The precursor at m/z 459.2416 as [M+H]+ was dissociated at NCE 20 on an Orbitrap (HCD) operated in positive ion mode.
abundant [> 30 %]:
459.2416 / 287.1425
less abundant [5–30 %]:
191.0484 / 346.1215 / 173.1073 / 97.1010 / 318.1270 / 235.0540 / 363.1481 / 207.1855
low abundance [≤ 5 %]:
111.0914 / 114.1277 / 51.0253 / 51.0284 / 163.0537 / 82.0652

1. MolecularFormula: C24H34N4O3S
2. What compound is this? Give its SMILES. Cc1nn(-c2ccccc2)c(C)c1S(=O)(=O)N1CCC(C(=O)NC2CCCCCC2)CC1
3. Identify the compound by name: N-cycloheptyl-1-[(3,5-dimethyl-1-phenyl-1H-pyrazol-4-yl)sulfonyl]piperidine-4-carboxamide
